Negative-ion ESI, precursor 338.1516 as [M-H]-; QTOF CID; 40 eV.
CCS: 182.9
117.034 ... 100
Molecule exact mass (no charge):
339.1583
Possible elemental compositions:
C10H23FN7O3P (+1.4 ppm), C19H21N3O3 (+1.7 ppm), C17H20F3N3O (+8.9 ppm); 43 CHNOPSFCl formulas within 10 ppm
What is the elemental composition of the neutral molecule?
C19H21N3O3
In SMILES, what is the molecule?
Cn1nccc1C1OCCCC1CNC(=O)c1coc2ccccc12
What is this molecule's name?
rac-N-{[(2R,3S)-2-(1-methyl-1H-pyrazol-5-yl)oxan-3-yl]methyl}-1-benzofuran-3-carboxamide
